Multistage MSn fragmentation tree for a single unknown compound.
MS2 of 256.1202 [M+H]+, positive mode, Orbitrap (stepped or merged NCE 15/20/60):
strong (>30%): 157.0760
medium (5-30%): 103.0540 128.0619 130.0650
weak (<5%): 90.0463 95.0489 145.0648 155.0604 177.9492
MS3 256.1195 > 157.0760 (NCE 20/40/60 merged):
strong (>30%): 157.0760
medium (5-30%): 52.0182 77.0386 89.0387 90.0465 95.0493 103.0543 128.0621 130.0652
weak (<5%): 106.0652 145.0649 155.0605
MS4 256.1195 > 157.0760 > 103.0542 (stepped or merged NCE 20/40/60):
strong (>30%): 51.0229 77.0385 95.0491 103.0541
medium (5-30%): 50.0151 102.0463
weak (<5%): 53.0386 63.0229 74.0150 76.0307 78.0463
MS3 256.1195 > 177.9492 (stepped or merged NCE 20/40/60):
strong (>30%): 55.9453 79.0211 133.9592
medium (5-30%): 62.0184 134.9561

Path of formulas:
C13H14N5O+ -(C3H5N3O)-> C10H9N2+ -(C2H2N2)-> C8H7+
{"formula": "C13H13N5O", "smiles": "OCc1cn(Cc2ccc(-n3cccn3)cc2)nn1"}
